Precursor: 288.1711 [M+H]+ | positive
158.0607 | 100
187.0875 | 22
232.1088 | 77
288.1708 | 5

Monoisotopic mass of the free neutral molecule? 287.1634
Formula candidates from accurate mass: C7H23FN7O2P (+1.2 ppm), C16H21N3O2 (+1.6 ppm), C11H24F3N3S (-1.7 ppm), C13H25ClF3N (+3.7 ppm), C15H26ClNO2 (-4.8 ppm); 13 CHNOPSFCl formulas within 10 ppm
Assigned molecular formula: C16H21N3O2
Fragment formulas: 232.1088 C12H14N3O2+; 187.0875 C11H11N2O+; 158.0607 C10H8NO+
Please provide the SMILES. CC(C)(C)N(CC(N)=O)Cc1cc2ccccc2[nH]c1=O
Which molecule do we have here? 2-{tert-butyl[(2-oxo-1,2-dihydroquinolin-3-yl)methyl]amino}acetamide
Instrument: Bruker timsTOF Pro 2
CE: 20 eV
CCS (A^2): 165.8
